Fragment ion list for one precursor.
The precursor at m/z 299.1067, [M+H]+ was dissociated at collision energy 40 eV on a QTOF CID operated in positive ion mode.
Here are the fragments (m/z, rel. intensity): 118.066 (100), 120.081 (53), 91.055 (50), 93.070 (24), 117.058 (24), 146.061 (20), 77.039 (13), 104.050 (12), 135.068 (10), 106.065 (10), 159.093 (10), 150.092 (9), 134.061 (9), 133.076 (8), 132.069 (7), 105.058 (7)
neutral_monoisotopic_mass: 298.0987. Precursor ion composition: C13H19N2O4S+. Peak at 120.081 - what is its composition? C8H10N+. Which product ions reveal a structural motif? 77.039 = phenyl. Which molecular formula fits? C13H18N2O4S. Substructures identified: ester, methoxy, aniline nitrogen, sulfonamide, benzene ring. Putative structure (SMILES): O=S(=O)(NC1CC1)c1cccc(NCC(=O)OC)c1C.
